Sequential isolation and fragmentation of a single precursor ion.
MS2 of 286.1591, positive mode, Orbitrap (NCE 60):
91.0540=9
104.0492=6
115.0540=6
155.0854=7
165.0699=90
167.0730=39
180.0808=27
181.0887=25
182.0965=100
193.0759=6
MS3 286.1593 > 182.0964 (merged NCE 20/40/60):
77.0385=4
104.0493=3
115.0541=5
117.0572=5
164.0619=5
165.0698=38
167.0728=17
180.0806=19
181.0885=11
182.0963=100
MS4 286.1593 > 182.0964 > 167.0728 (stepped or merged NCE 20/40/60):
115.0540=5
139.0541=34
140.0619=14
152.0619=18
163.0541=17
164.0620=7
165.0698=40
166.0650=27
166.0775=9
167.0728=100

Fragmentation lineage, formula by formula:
C21H20N+ -(C8H8)-> C13H12N+ -(CH3)-> C12H9N+
adduct	[M+H-H2O]+
formula	C21H21NO
smiles	OC(CC(Nc1ccccc1)c1ccccc1)c1ccccc1
